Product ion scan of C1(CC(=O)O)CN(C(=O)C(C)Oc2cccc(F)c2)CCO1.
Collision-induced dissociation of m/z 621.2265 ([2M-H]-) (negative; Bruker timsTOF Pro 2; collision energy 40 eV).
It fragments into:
111.025, 19 "C6H4FO-"
183.046, 26
310.109, 100 "C15H17FNO5-"
Ion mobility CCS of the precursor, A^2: 237.3
